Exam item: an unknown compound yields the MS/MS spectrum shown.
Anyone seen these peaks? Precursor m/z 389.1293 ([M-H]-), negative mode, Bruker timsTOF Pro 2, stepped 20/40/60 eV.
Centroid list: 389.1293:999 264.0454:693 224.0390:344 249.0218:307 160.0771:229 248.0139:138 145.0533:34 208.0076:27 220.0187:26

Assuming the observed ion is [M-H]-, M is 389.1293 + 1.0073 = 390.1366 Da.
Tolerance 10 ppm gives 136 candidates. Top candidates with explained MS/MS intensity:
C11H22N10O2S2 -0.7 ppm, 100%
C18H22N4O4S +1.0 ppm, 100%
C21H19ClN6 +1.5 ppm, 99%
C19H18N8S -2.4 ppm, 99%
C18H22N4O4S and C11H22N10O2S2 tie on the fragments. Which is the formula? C18H22N4O4S (+1.0 ppm, RDBE 10).
Reading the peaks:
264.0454 C11H10N3O3S-, loss of C7H11NO
248.0139 C10H6N3O3S-, loss of C8H15NO
224.0390 C10H10NO3S-, loss of C8H11N3O
160.0771 C10H10NO-, loss of C8H11N3O3S
The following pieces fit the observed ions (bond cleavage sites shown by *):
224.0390 *S(=O)(=O)c1ccc2c(c1)C(C)(C)C(=O)N2
160.0771 *c1ccc2c(c1)C(C)(C)C(=O)N2
The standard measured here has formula C18H22N4O4S and structure CC1(C)C(=O)Nc2ccc(S(=O)(=O)Nc3nnc(CC4CCCC4)o3)cc21.
